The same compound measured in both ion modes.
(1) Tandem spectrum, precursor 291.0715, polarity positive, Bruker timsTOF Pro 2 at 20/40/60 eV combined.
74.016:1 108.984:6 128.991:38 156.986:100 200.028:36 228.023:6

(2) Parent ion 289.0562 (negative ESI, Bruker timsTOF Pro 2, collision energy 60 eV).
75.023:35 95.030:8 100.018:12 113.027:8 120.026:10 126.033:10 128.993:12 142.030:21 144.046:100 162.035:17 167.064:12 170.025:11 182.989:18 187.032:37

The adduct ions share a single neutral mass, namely 290.0642 from 291.0715 as [M+H]+, 290.0635 from 289.0562 as [M-H]-.
MolecularFormula:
C12H13ClF2N2O2
Peak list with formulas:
from the [M-H]- precursor, 182.989 C8H3ClFNO-, 170.025 C10H4NO2-, 144.046 C9H6NO-, 142.030 C9H4NO-, 75.023 C6H3-
Report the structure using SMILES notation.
CC(NC(=O)c1ccc(F)c(Cl)c1)C(=O)NCCF
Title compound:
2-[(3-chloro-4-fluorophenyl)formamido]-N-(2-fluoroethyl)propanamide
